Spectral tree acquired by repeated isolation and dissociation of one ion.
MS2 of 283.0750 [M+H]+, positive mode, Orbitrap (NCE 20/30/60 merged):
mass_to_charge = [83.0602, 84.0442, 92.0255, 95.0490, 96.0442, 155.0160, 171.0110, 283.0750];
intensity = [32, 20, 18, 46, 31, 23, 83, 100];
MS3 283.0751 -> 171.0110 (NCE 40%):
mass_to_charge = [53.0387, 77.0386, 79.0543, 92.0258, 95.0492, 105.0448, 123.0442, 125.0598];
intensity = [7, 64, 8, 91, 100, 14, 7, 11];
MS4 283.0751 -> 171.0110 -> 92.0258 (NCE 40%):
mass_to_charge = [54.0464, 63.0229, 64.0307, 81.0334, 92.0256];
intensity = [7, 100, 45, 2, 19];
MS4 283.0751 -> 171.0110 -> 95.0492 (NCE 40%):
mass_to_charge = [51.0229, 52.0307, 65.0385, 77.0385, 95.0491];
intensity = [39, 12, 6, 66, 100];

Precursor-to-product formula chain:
C12H15N2O4S+ -(C5H8N2O)-> C7H7O3S+ -(CH3O2S)-> C6H4O+
C12H15N2O4S+ -(C5H8N2O)-> C7H7O3S+ -(CO2S)-> C6H7O+
Formula: C12H14N2O4S. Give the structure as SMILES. COc1ccc(S(=O)(=O)NCc2ocnc2C)cc1.
